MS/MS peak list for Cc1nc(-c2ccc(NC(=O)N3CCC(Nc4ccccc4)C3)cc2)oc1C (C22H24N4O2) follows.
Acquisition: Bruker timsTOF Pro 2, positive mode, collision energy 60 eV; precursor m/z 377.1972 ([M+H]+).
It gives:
146.025 100.0; 215.082 88.3 = C12H11N2O2+; 145.040 27.0 = C8H5N2O+; 90.035 20.1 = C6H4N+; 118.066 14.9 = C8H8N+; 118.029 13.7 = C7H4NO+
172.063 9.7 = C10H8N2O+; 171.056 9.6 = C10H7N2O+; 91.055 8.0 = C7H7+; 128.051 7.6 = C9H6N+; 173.071 6.3 = C10H9N2O+; 130.066 4.4 = C9H8N+
131.073 3.8 = C9H9N+; 117.058 3.8 = C8H7N+; 104.050 3.7 = C7H6N+; 146.097 3.3 = C10H12N+; 77.039 3.2 = C6H5+; 103.042 3.1 = C7H5N+
146.061 2.6 = C9H8NO+; 131.037 2.5
